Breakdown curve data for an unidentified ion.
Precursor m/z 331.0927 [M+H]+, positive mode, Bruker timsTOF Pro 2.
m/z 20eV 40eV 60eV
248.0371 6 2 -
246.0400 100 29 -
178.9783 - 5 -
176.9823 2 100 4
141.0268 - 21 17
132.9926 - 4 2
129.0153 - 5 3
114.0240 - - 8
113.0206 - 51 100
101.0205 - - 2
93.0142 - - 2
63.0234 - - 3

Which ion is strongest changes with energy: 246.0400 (C10H10F2NO2S+) at the low end, 113.0206 (C6H3F2+) at the high end.
{"formula": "C14H16F2N2O3S", "smiles": "O=C(NC1CC1)C1CCCN1S(=O)(=O)c1cccc(F)c1F"}
